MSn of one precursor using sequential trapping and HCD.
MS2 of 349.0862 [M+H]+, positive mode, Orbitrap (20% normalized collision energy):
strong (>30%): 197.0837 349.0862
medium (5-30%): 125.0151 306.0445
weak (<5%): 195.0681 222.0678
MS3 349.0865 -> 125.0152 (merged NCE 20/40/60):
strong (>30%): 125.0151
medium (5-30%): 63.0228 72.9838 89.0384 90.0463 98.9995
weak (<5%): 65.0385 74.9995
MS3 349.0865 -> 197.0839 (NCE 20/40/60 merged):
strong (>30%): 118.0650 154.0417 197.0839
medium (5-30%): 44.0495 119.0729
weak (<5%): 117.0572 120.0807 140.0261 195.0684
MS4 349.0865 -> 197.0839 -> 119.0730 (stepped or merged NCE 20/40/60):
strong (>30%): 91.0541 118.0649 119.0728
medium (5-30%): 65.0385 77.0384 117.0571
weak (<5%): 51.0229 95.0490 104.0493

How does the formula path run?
C18H19Cl2N2O+ -(C11H13ClN2O)-> C7H6Cl+
C18H19Cl2N2O+ -(C8H5ClO)-> C10H14ClN2+ -(C2H5ClN)-> C8H9N+
Formula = C18H18Cl2N2O
Name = 2-(4-chlorophenyl)-1-[4-(4-chlorophenyl)piperazin-1-yl]ethanone
Smiles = O=C(Cc1ccc(Cl)cc1)N1CCN(c2ccc(Cl)cc2)CC1
